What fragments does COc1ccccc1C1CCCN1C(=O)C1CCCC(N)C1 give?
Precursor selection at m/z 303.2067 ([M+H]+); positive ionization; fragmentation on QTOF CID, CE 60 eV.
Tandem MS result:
77.039:18.4 "C6H5+"
79.054:30.0 "C6H7+"
81.070:44.1 "C6H9+"
91.054:100.0 "C7H7+"
103.054:23.5 "C8H7+"
105.070:31.1 "C8H9+"
107.049:26.2 "C7H7O+"
115.054:14.5 "C9H7+"
116.062:11.6 "C9H8+"
117.070:10.8 "C9H9+"
119.049:14.8 "C8H7O+"
121.065:64.8 "C8H9O+"
127.055:10.4 "C10H7+"
128.062:29.8 "C10H8+"
129.070:28.7 "C10H9+"
130.077:16.2 "C10H10+"
131.050:53.3 "C9H7O+"
145.065:14.7 "C10H9O+"
146.073:80.9 "C10H10O+"
161.097:37.7 "C11H13O+"
CCS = 173.5
